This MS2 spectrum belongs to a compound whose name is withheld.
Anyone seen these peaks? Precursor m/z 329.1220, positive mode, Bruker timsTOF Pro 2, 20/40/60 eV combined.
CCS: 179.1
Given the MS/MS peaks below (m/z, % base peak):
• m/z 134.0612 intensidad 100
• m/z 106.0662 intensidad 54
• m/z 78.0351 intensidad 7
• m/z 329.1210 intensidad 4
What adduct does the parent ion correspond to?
[M+H]+
Calc. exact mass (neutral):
328.1136
What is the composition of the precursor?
C17H15F2N4O+
What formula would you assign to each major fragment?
134.0612 C8H8NO+
Formula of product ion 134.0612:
C8H8NO+
Which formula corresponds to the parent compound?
C17H14F2N4O
Rings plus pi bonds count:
12
Please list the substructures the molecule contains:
amide, benzene ring, pyridine, pyrazole, aryl fluoride
Compound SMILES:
O=C(CCc1ccccn1)Nc1cc(-c2cccc(F)c2F)n[nH]1
